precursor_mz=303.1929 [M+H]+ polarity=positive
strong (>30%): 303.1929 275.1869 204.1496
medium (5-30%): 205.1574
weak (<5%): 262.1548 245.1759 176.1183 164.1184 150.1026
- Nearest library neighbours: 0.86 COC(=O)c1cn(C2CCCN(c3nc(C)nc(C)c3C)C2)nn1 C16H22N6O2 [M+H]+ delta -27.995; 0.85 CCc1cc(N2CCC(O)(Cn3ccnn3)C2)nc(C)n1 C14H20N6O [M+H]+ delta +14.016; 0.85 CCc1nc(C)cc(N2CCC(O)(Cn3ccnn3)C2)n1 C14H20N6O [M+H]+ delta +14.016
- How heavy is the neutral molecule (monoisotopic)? 302.1855
- Formulas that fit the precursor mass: C15H22N6O (+0.4 ppm), C17H25F3O (-0.4 ppm), C14H26F4O2 (-4.2 ppm); 9 CHNOPSFCl formulas within 5 ppm
- What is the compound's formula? C15H22N6O
- Best-matching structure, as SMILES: c1(C(C)C)nccc(N2CCCC(n3cc(CO)nn3)C2)n1
- Instrument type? Orbitrap ID-X
- Which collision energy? NCE 20%
